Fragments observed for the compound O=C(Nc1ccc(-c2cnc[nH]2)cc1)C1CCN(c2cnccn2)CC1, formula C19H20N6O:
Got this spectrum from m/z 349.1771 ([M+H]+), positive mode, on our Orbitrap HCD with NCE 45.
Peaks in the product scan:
83.0602 7
108.0554 100 C5H6N3+
109.0758 16 C6H9N2+
134.0712 12 C7H8N3+
134.0963 9 C9H12N+
150.1027 4 C8H12N3+
160.0870 26 C9H10N3+
162.1027 52 C9H12N3+
172.0874 6 C10H10N3+
190.0978 36 C10H12N3O+
